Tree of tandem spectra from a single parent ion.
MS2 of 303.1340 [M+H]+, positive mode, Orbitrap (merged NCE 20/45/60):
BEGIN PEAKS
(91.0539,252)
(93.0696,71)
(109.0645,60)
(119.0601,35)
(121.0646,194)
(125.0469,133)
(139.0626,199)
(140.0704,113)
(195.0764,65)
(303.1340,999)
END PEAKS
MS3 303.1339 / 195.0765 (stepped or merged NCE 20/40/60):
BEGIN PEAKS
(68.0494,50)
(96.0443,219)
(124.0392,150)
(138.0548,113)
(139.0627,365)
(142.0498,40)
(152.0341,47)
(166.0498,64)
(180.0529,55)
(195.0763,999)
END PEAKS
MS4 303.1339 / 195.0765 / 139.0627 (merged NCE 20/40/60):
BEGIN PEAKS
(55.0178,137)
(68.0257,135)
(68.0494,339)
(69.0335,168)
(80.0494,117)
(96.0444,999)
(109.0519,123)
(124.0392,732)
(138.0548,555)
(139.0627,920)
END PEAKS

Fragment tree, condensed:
C16H19N2O4+, minus C7H8O gives C9H11N2O3+, minus C2H2NO gives C7H9NO2+
1. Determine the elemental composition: C16H18N2O4
2. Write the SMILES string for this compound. COc1ccccc1CNC(=O)c1cc(=O)c(OC)cn1C
